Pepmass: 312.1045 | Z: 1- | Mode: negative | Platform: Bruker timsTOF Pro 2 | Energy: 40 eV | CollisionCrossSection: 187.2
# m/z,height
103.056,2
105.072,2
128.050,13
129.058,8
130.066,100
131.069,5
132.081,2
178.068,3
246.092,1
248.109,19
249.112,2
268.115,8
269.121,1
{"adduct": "[M-H]-", "formula": "C18H16FNO3", "smiles": "O=C(O)c1ccc2c(c1)CCN(C(=O)c1ccc(CF)cc1)C2"}
